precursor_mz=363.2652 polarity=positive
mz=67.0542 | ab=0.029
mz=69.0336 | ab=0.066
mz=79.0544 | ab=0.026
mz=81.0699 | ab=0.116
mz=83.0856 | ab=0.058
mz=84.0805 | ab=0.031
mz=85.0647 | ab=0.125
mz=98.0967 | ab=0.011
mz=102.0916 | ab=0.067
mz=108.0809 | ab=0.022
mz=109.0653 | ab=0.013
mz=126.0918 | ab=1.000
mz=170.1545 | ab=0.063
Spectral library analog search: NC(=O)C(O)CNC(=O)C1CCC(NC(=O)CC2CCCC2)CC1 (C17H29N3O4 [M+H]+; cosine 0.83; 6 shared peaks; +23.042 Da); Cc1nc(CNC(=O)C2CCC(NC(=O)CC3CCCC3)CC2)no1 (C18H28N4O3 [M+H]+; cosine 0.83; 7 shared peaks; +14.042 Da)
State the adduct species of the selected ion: [M+H]+
What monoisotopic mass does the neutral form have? 362.2569
Which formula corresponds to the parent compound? C21H34N2O3
Identify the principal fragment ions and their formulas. 126.0918 C7H12NO+; 85.0647 C5H9O+; 81.0699 C6H9+
Give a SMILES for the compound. O=C(NC1CCC(C(=O)N(CC2CCCO2)C2CCCC2)CC1)C1CC1
Which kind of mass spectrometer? Bruker timsTOF Pro 2
Energy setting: 60 eV
Collision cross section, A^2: 192.7
